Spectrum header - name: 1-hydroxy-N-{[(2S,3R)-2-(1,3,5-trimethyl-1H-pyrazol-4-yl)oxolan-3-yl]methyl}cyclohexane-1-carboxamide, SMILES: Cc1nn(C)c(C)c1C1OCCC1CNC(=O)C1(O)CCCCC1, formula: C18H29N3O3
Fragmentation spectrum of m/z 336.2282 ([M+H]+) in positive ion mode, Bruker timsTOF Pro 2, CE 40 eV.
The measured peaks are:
s above 30% of base peak: [83.0499 [C5H7O+], 165.1391 [C10H17N2+], 181.1341 [C10H17N2O+], 193.1340 [C11H17N2O+]]
m 5-30%: [81.0706 [C6H9+], 82.0658 [C5H8N+], 99.0814 [C6H11O+], 100.0764 [C5H10NO+], 111.0923 [C6H11N2+], 123.0923 [C7H11N2+], 151.1234 [C9H15N2+], 163.1236 [C10H15N2+]]
w below 5%: [109.0769 [C6H9N2+], 149.1074 [C9H13N2+], 150.1155 [C9H14N2+], 175.1239 [C11H15N2+]]
CCS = 181.8
